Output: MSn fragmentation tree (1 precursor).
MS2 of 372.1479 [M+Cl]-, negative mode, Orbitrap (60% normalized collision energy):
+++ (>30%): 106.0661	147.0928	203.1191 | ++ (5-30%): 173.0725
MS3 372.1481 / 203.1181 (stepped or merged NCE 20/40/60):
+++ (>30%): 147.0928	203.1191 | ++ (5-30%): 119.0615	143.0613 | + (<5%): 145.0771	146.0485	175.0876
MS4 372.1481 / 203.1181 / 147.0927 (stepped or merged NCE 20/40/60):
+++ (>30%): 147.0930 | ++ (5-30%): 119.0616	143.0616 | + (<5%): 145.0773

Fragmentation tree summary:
C20H23ClN3O2-, minus C8H8ClNO gives C12H15N2O-, minus C3H4O gives C9H11N2-
Which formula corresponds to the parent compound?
C20H23N3O2
Give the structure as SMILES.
CCC(=O)N1CCCc2ccc(NC(=O)Nc3cccc(C)c3)cc21
